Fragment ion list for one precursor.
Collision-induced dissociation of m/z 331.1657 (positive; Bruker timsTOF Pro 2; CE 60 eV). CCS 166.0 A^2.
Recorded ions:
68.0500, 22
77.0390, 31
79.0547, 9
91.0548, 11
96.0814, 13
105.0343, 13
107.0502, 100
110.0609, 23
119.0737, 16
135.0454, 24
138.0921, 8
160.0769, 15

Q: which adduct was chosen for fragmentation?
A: [M+H]+
Q: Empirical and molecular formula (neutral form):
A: C18H22N2O4
Q: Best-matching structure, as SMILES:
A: Cc1noc(C)c1CC(C)C(=O)N(C)Cc1ccc(C(=O)O)cc1
